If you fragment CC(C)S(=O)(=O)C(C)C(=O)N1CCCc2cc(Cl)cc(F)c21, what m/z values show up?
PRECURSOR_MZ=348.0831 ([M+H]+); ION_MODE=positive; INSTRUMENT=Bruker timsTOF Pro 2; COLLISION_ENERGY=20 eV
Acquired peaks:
S, >30%: 186.0486 348.0844. M, 5-30%: 120.9962 163.0433 231.9999 241.0674 242.0744. W, <5%: 145.0324 288.0261 306.0372.
